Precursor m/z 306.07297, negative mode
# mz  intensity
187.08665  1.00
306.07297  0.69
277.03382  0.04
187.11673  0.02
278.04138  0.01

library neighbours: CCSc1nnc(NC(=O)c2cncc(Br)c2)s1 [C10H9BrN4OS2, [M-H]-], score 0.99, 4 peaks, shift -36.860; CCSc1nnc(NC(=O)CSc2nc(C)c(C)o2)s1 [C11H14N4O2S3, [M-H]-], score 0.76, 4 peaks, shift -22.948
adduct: [M-H]-
candidate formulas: C10H17ClF3NO4 (+1.4 ppm), C11H13ClF3N5 (-3.0 ppm), C14H17N3OS2 (-3.4 ppm), C7H19Cl2N5O4 (-3.8 ppm), C6H19ClFN7S2 (-4.4 ppm); 26 CHNOPSFCl formulas within 5 ppm
formula: C14H17N3OS2
groups: amide, thioether, benzene ring
smiles: CCSc1nnc(NC(=O)C(CC)c2ccccc2)s1
instrument: Orbitrap ID-X
collision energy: NCE 20
